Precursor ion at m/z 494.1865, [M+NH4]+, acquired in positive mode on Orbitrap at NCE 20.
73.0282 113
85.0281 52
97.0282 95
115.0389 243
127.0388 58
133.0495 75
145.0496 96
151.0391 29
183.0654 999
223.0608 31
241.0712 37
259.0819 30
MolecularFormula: C20H28O13. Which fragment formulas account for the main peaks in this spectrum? 183.0654 C9H11O4+; 145.0496 C6H9O4+; 115.0389 C5H7O3+; 97.0282 C5H5O2+; 73.0282 C3H5O2+. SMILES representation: COC(=O)c1ccc(OC)cc1OC1OC(COC2OCC(O)C(O)C2O)C(O)C(O)C1O. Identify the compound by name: Primeverin.
